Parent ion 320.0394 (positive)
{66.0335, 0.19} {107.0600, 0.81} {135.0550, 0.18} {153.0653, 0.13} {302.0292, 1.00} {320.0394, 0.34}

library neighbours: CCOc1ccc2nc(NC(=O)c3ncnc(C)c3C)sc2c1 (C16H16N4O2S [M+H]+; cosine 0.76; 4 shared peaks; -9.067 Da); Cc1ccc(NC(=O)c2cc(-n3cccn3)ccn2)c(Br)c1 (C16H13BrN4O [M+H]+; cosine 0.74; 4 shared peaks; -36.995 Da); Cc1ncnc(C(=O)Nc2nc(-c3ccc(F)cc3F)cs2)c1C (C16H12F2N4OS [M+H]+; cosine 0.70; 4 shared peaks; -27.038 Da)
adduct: [M+H]+
formula: C14H14BrN3O
fragments: 302.0292 C14H13BrN3+; 135.0550 C7H7N2O+; 107.0600 C6H7N2+
groups: amide; benzene ring; pyrimidine; aryl bromide
smiles: Cc1cc(NC(=O)c2ncnc(C)c2C)ccc1Br
name: N-(4-Bromo-3-methylphenyl)-5,6-dimethylpyrimidine-4-carboxamide
instrument: Orbitrap ID-X
collision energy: 30% (normalized)
